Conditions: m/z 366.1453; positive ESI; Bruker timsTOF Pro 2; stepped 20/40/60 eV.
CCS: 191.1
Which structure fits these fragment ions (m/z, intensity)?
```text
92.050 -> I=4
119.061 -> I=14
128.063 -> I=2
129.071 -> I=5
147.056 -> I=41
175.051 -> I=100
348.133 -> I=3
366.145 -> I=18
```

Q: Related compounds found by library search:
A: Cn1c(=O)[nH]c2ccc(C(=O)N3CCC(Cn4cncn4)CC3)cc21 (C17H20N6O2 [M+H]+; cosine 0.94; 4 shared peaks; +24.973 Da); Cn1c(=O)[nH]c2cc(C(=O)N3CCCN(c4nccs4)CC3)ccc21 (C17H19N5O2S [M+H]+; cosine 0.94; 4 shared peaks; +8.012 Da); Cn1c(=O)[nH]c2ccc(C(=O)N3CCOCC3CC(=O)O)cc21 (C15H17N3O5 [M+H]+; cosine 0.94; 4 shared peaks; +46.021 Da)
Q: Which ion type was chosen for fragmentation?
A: [M+H]+
Q: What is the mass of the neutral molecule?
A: 365.1376
Q: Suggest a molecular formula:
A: C20H19N3O4
Q: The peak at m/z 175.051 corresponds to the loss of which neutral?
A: C11H13NO2
Q: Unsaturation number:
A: 13
Q: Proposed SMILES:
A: C1(C(=O)O)CN(C(=O)c2ccc3[nH]c(=O)n(C)c3c2)CC1c1ccccc1
